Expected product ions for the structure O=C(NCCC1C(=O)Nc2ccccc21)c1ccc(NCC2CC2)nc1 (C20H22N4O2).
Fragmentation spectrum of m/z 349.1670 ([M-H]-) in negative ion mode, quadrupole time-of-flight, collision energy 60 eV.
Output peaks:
175.0870 31
158.0589 100
147.0919 29
144.0445 57
132.0456 10
131.0375 13
130.0661 66
115.0552 47
93.0444 12
CCS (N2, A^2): 209.0
